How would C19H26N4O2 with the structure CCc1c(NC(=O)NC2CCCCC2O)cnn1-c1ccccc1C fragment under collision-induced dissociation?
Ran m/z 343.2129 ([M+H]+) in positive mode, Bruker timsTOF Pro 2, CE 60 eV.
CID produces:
213.091 100
170.078 66
158.091 58
185.103 58
169.077 46 C11H9N2+
184.089 42 C11H10N3+
228.114 36 C13H14N3O+
91.055 36 C7H7+
CCS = 187.6
